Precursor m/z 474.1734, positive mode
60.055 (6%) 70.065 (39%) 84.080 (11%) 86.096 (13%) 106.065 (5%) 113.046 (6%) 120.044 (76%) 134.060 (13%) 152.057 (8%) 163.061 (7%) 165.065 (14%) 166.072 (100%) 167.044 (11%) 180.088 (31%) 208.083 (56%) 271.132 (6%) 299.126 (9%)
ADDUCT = [M+H]+
NEUTRAL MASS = 473.1659
FORMULA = C20H23N7O7
PRECURSOR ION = C20H24N7O7+
FRAGMENTS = 208.083 C8H10N5O2+; 180.088 C7H10N5O+; 166.072 C6H8N5O+; 134.060 C8H8NO+; 120.044 C7H6NO+
CLASS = Pterins and derivatives
SMILES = Nc1nc(=O)c2c([nH]1)NCC(CNc1ccc(C(=O)NC(CCC(=O)O)C(=O)O)cc1)N2C=O
NAME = Calcium levofolinate
MAIN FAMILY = Hominidae
INSTRUMENT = Orbitrap ID-X
COLLISION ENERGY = NCE 60%
